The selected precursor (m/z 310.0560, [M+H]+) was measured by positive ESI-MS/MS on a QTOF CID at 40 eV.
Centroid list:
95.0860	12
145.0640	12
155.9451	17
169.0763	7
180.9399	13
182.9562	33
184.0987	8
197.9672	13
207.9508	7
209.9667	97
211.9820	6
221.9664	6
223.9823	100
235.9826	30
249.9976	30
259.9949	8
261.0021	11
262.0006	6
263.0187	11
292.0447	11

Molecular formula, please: C13H16BrN3O. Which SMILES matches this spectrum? CC1CC(CO)CN(c2ncc(Br)cc2C#N)C1. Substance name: 5-bromo-2-[3-(hydroxymethyl)-5-methylpiperidin-1-yl]pyridine-3-carbonitrile.
